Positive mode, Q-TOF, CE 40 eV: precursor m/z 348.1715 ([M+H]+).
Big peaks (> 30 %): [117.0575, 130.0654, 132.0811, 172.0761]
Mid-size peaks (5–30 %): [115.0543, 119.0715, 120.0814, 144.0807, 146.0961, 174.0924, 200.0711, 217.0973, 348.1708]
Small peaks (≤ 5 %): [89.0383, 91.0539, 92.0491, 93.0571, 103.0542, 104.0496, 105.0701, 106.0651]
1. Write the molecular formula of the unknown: C21H21N3O2
2. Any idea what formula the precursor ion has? C21H22N3O2+
3. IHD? 13
4. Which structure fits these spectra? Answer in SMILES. Cc1c(C(=O)NCC2CC2c2cccnc2)c2ccccc2n(C)c1=O
